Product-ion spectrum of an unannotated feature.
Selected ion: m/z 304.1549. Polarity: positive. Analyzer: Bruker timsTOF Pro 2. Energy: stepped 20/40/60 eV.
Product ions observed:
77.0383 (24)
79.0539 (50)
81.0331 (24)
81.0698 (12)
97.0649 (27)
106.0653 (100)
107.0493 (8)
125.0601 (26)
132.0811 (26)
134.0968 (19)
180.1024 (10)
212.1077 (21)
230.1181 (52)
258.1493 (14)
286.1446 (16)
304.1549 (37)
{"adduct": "[M+H]+", "formula": "C17H21NO4", "groups": "carboxylic acid, amide, benzene ring", "name": "2-methyl-3-(4-{7-oxabicyclo[2.2.1]heptane-2-amido}phenyl)propanoic acid", "smiles": "CC(Cc1ccc(NC(=O)C2CC3CCC2O3)cc1)C(=O)O"}
